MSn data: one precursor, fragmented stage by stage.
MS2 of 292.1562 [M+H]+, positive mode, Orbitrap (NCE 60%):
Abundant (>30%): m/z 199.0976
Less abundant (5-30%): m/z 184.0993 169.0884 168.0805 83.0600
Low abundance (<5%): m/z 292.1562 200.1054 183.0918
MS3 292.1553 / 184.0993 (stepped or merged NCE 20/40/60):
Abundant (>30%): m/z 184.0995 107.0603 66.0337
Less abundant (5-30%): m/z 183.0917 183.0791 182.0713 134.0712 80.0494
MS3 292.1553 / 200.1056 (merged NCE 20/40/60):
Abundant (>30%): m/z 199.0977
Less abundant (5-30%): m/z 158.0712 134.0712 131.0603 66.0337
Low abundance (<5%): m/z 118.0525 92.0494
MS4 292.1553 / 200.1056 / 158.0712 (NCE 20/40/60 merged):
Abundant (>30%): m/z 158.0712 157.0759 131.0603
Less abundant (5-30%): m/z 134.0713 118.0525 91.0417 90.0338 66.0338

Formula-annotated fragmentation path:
C17H18N5+, minus C5H6N3 gives C12H12N2+
C17H18N5+, minus C6H6N gives C11H12N4+, minus C2H4N gives C9H8N3+
FORMULA: C17H17N5
SMILES: Cc1cc(N)nc(Nc2ccc(Nc3ccccc3)cc2)n1
